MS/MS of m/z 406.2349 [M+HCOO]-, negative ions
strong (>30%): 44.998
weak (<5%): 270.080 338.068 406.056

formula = C20H31N3O3
smiles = COc1cccc(CCCNC(=O)N2CCN(C(=O)C(C)(C)C)CC2)c1
instrument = Orbitrap ID-X
collision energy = NCE 20%
